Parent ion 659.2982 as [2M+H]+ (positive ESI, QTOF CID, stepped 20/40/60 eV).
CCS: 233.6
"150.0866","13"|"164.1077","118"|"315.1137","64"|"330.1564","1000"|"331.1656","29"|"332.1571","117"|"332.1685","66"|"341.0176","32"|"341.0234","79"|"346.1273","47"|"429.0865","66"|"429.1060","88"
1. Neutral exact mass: 329.1463
2. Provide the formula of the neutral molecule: C14H18F3N5O
3. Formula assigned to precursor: C28H37F6N10O2+
